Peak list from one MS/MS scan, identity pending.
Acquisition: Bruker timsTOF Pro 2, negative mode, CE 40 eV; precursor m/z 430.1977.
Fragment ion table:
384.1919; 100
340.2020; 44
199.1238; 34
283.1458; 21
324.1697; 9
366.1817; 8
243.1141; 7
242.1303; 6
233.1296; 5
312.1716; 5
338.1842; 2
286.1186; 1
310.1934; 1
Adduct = [M+HCOO]-
Formula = C21H27N3O4
Rdbe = 10
Smiles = Cc1nn(-c2ccc(C(=O)NC(C)C3CCOC3)cc2)c(C)c1CCC(=O)O
